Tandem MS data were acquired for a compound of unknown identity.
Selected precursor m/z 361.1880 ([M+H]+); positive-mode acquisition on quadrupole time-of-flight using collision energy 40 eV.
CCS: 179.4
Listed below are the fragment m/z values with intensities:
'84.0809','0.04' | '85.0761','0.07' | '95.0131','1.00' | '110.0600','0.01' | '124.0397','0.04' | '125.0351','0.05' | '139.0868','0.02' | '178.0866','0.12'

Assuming [M+H]+, what neutral mass results? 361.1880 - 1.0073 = 360.1807 Da.
Note: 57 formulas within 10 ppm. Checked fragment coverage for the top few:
C15H25FN4O5 -0.5 ppm, 100%
C11H24N10O2S +0.8 ppm, 100%
C16H29N2O5P -1.9 ppm, 100%
C18H24N4O4 +2.7 ppm, 100%
C18H25ClN6 -6.1 ppm, 100%
Fragment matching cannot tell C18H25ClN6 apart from C18H24N4O4; the correct formula is C18H24N4O4 (+2.7 ppm, RDBE 9).
My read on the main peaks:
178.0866 C10H12NO2+, loss of C8H13N3O2
125.0351 C5H5N2O2+, loss of C13H20N2O2
124.0397 C6H6NO2+, loss of C12H19N3O2
95.0131 C5H3O2+, loss of C13H22N4O2
85.0761 C4H9N2+, loss of C14H16N2O4
84.0809 C5H10N+, loss of C13H15N3O4; tetrahydropyridinium (piperidine type)
Substructure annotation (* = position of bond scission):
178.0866 *C1CCN(C(=O)c2ccoc2)CC1
125.0351 *C(=O)CCc1nc(*)no1
95.0131 *C(=O)c1ccoc1
84.0809 *C1CCN(*)CC1
Taken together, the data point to CCCc1noc(CCC(=O)NC2CCN(C(=O)c3ccoc3)CC2)n1 (C18H24N4O4).
